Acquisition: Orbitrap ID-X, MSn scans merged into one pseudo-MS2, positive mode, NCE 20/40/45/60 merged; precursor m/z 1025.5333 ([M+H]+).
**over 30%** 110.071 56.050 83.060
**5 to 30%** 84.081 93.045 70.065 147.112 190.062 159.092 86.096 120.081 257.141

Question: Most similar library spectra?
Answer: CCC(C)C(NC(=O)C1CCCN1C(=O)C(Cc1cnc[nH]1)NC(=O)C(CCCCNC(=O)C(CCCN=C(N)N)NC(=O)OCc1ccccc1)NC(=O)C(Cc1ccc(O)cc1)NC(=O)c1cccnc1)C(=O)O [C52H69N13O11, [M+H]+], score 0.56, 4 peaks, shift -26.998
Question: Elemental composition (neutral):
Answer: C50H68N14O10
Question: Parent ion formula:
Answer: C50H69N14O10+
Question: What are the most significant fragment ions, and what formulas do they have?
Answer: 159.092 C10H11N2+, 120.081 C8H10N+, 110.071 C5H8N3+, 83.060 C4H7N2+
Question: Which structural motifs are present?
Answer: carboxylic acid, amide, lactam, guanidine, benzene ring, indole, imidazole
Question: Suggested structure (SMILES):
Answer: C1(=O)NC(C(=O)O)CCCCNC(=O)CC(NC(=O)C(CCCC)NC(C)=O)C(=O)NC(Cc2cnc[nH]2)C(=O)NC(Cc2ccccc2)C(=O)NC(CCCN=C(N)N)C(=O)NC1Cc1c[nH]c2ccccc12
Question: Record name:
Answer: Bremelanotide
